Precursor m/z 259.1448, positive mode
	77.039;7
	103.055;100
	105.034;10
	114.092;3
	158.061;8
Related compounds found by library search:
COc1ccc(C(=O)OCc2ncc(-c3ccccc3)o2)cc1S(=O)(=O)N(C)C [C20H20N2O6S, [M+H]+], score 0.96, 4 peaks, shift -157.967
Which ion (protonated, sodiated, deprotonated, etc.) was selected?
[M+H]+
Formula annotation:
C15H18N2O2
Identify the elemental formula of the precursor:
C15H19N2O2+
2D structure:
OCCN(Cc1ncc(-c2ccccc2)o1)C1CC1
Instrument:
Bruker timsTOF Pro 2
Energy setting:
40 eV
CCS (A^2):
164.2
